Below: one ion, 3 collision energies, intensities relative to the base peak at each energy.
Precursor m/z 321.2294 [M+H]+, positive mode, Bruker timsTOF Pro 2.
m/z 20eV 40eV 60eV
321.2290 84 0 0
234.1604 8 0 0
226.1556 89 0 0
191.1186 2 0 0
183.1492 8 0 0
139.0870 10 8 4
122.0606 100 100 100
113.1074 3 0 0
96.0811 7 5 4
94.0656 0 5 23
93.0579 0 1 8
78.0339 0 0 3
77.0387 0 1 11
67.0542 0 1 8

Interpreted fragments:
226.1556 C11H20N3O2+; 139.0870 C7H11N2O+; 122.0606 C7H8NO+; 94.0656 C6H8N+; 77.0387 C6H5+
What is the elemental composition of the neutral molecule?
C17H28N4O2
What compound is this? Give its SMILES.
C(=O)(CN1CCC(NC(=O)c2c(C)ccn2C)CC1)NCCC
